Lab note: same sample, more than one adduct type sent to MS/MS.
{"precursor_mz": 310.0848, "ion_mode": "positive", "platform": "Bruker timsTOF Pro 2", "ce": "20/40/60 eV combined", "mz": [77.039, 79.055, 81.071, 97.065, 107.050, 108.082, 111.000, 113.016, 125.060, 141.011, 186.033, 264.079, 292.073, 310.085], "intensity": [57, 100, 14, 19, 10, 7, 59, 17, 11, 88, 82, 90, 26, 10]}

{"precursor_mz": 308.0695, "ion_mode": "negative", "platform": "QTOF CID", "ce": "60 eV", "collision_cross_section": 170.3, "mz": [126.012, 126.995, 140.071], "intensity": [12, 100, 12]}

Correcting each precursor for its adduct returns 309.0775 from 310.0848 as [M+H]+, 309.0768 from 308.0695 as [M-H]-.
{"formula": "C15H16ClNO4", "fragments": "from the [M+H]+ precursor, 264.079 C14H15ClNO2+, 141.011 C7H6ClO+, 111.000 C6H4Cl+, 79.055 C6H7+, 77.039 C6H5+", "name": "rac-(1R,2R,4S,5S)-4-[2-(4-chlorophenoxy)acetamido]bicyclo[3.1.0]hexane-2-carboxylic acid", "smiles": "O=C(COc1ccc(Cl)cc1)NC1CC(C(=O)O)C2CC12"}
